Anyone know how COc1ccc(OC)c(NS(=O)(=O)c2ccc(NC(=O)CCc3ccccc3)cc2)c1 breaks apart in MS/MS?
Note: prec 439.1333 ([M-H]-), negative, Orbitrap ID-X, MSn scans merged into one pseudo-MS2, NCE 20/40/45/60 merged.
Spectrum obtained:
Mz:41.9984; intensity:24
Mz:78.0349; intensity:28
Mz:94.0298; intensity:44
Mz:106.0299; intensity:21
Mz:122.0247; intensity:60
Mz:123.0325; intensity:25
Mz:134.0247; intensity:100
Mz:195.0813; intensity:69
Mz:223.1000; intensity:27
Mz:239.0949; intensity:28
Mz:345.1243; intensity:57
Mz:409.0862; intensity:26
